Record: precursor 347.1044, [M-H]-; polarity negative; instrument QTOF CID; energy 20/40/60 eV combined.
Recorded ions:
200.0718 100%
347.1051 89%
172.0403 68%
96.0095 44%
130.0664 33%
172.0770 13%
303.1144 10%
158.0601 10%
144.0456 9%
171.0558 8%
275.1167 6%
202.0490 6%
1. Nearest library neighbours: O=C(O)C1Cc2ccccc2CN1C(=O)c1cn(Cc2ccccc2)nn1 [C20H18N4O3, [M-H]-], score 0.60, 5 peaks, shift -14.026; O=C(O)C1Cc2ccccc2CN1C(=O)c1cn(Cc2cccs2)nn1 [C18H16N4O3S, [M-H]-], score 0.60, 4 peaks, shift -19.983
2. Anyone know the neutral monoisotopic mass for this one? 348.1110
3. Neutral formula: C20H16N2O4
4. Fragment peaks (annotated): 303.1144 C19H15N2O2-; 172.0770 C11H10NO-; 172.0403 C10H6NO2-; 130.0664 C9H8N-; 96.0095 C4H2NO2-
5. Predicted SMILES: O=C(O)C1Cc2ccccc2CN1C(=O)c1cc(-c2ccccc2)no1
